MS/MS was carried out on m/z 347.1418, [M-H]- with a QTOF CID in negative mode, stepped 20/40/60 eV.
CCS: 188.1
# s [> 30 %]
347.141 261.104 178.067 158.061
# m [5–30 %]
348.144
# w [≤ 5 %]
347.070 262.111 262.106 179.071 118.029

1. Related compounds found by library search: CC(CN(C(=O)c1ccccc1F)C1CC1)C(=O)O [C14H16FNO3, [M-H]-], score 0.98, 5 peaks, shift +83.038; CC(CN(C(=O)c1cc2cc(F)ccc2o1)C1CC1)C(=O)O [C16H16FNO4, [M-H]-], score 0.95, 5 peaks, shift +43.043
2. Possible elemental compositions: C20H25ClO3 (-0.4 ppm), C18H21FN2O4 (+1.6 ppm), C10H25FN4O6S (+3.4 ppm), C21H20N2O3 (+4.8 ppm); 68 CHNOPSFCl formulas within 10 ppm
3. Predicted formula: C18H21FN2O4
4. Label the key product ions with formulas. 178.067 C10H9FNO-, 158.061 C10H8NO-
5. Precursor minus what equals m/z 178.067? C8H11NO3
6. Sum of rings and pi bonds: 9
7. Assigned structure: CC(CN(C(=O)c1cc(N2CCCC2=O)ccc1F)C1CC1)C(=O)O
